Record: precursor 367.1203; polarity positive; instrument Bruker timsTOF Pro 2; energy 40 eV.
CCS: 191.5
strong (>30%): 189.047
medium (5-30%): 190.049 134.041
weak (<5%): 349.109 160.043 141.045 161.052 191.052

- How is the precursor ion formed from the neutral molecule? [M+H]+
- Which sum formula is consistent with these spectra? C19H15FN4O3
- Predicted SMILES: CN1C(=O)COc2ccc(NC(=O)c3ccn(-c4ccccc4F)n3)cc21
